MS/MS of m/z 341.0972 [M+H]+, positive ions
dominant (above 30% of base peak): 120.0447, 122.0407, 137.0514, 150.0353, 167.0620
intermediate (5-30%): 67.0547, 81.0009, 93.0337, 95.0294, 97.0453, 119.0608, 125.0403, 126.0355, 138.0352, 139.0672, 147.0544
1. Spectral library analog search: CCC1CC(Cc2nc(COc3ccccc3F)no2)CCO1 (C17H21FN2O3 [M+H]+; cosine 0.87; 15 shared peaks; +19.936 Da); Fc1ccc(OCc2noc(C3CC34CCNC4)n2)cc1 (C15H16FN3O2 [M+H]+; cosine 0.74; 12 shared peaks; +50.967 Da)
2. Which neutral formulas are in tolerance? C13H11F3N6O2 (+1.1 ppm), C15H17FN2O4S (+1.8 ppm), C17H19Cl2FN2 (-3.0 ppm), C13H21ClO8 (-7.6 ppm); 96 CHNOPSFCl formulas within 10 ppm
3. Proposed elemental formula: C15H17FN2O4S
4. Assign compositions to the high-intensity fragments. 167.0620 C8H8FN2O+; 120.0447 C7H6NO+; 81.0009 CH5O2S+
5. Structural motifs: sulfone, benzene ring, aryl fluoride
6. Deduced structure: c1cccc(OCc2noc(CC3(CS(C)(=O)=O)CC3)n2)c1F
7. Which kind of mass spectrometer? Bruker timsTOF Pro 2
8. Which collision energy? 40 eV
9. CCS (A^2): 171.2
